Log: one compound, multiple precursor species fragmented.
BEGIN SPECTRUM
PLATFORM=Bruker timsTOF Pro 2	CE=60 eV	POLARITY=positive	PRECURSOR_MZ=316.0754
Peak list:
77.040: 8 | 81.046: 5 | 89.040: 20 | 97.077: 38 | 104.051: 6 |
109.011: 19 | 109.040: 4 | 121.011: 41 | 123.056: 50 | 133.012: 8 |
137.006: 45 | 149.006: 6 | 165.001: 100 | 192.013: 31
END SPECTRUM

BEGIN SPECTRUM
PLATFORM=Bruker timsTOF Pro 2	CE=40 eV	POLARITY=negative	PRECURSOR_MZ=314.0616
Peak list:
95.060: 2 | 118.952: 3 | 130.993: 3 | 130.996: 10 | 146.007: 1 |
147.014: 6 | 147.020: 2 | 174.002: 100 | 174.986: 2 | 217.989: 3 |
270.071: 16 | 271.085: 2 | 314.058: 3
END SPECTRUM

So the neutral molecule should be 315.0681 from 316.0754 as [M+H]+, 315.0689 from 314.0616 as [M-H]-.
- Determine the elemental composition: C15H13N3O3S
- Fragment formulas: from the [M+H]+ precursor, 192.013 C9H6NO2S+, 133.012 C8H5S+, 123.056 C6H7N2O+, 97.077 C5H9N2+, 77.040 C6H5+
- Tentative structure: Cc1cc(C(=O)Nc2ccc3sc(C(=O)O)cc3c2)n(C)n1
